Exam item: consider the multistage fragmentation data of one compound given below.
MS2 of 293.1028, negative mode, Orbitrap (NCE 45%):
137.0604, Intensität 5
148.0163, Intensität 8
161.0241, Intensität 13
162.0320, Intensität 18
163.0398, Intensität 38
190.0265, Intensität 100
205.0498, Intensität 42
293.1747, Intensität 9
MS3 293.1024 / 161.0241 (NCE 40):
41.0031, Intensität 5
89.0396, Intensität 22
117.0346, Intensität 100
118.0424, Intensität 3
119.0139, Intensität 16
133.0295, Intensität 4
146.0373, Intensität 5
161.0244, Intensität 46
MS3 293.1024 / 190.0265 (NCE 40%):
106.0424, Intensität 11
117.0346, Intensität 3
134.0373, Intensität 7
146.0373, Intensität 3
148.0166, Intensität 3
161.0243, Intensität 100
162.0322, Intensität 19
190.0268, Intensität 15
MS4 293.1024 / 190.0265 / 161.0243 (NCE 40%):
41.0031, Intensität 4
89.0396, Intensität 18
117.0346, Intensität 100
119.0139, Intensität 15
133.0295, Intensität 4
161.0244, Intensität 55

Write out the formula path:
C15H17O6-, minus C6H12O3 gives C9H5O3-
C15H17O6-, minus C5H11O2 gives C10H6O4-, minus CHO gives C9H5O3-
1. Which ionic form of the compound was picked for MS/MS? [M-H]-
2. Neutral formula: C15H18O6
3. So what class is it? Phenylpropanoids and polyketides / Isocoumarins and derivatives
4. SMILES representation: COc1cc(O)c2c(=O)oc(CC(O)CC(C)O)cc2c1
5. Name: 3-(2,4-dihydroxypentyl)-8-hydroxy-6-methoxyisochromen-1-one
